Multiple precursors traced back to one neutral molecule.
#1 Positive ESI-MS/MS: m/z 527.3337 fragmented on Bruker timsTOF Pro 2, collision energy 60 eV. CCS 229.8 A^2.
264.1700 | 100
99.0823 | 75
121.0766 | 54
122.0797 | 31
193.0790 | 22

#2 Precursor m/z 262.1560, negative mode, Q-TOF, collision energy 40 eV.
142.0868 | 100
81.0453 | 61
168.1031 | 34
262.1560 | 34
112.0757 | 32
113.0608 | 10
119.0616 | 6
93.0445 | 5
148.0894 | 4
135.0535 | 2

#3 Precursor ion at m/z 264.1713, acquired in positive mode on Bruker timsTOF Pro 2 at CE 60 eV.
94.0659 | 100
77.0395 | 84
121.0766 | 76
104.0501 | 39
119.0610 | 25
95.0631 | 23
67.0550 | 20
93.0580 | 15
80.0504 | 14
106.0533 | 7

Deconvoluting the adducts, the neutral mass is 263.1632 from 527.3337 as [2M+H]+, 263.1633 from 262.1560 as [M-H]-, 263.1640 from 264.1713 as [M+H]+.
Which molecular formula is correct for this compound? C14H21N3O2
Which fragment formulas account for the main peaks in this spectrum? from the [2M+H]+ precursor, 264.1700 C14H22N3O2+, 121.0766 C7H9N2+, 99.0823 C6H11O+
Canonical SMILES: CC1(C(=O)NC2CCc3[nH]cnc3C2)CCCOC1
